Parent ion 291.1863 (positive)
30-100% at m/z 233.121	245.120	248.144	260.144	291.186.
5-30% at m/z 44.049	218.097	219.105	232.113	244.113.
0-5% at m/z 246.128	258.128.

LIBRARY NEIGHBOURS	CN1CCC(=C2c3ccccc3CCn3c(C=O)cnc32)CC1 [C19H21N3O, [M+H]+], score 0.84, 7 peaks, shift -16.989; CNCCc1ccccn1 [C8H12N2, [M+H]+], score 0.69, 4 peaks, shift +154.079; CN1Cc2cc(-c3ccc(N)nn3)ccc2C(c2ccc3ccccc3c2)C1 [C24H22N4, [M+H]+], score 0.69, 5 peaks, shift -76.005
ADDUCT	[M+H]+
NEUTRAL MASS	290.1783
CANDIDATE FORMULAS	C20H22N2 (+2.5 ppm), C12H23F5N2 (+3.0 ppm), C19H27Cl (-3.8 ppm), C10H20F2N8 (+3.9 ppm), C12H26N4O2S (+4.7 ppm); 7 CHNOPSFCl formulas within 5 ppm
FORMULA	C20H22N2
FRAGMENTS	260.144 C19H18N+, 248.144 C18H18N+, 245.120 C18H15N+, 233.121 C17H15N+, 44.049 C2H6N+
CLASS	Organoheterocyclic compounds > Benzocycloheptapyridines
SMILES	CN1CCC(=C2c3ccccc3CCc3cccnc32)CC1
NAME	Azatadine
INSTRUMENT	Orbitrap ID-X
COLLISION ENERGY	NCE 20/30/60 merged
